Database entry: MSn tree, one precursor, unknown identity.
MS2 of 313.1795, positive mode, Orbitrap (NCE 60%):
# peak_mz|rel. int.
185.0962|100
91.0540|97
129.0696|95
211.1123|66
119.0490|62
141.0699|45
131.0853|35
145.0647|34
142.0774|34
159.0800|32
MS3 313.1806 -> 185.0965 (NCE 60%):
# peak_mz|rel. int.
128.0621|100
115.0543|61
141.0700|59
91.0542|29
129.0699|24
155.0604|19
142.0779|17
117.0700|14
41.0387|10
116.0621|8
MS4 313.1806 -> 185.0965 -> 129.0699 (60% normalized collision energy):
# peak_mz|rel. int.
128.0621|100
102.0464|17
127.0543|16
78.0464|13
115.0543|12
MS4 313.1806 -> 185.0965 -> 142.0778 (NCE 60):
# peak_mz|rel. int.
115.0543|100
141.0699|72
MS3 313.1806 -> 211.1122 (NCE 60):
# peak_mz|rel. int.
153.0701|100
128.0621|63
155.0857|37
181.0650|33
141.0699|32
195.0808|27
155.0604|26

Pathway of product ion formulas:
C20H25O3+ -(C7H12O2)-> C13H13O+ -(C3H4O)-> C10H9+
C20H25O3+ -(C7H12O2)-> C13H13O+ -(C2H3O)-> C11H10+
C20H25O3+ -(C5H10O2)-> C15H15O+
1. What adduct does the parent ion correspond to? [M+H-H2O]+
2. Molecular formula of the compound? C20H26O4
3. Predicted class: Diterpenoids
4. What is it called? 15-Hydroxy-7-oxodehydroabietic acid
5. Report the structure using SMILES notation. CC(C)(O)c1ccc2c(c1)C(=O)CC1C(C)(C(=O)O)CCCC21C
